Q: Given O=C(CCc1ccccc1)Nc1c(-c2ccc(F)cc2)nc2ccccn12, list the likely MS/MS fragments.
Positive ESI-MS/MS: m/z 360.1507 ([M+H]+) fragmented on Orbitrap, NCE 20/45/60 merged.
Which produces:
79.041:37, 91.054:225, 105.070:503, 134.040:74, 201.082:181, 227.085:105, 228.093:245, 360.150:999
